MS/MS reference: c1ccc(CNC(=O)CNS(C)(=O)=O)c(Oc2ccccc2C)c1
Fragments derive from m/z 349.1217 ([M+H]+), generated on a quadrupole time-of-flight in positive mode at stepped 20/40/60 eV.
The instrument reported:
strong (>30%): 197.097 [C14H13O+]
medium (5-30%): 91.054 [C7H7+] 141.070 [C11H9+] 153.070 [C12H9+] 154.078 [C12H10+] 169.102 [C13H13+] 178.077 179.086 [C14H11+] 181.065 [C13H9O+] 182.073 [C13H10O+]
weak (<5%): 128.061 195.082
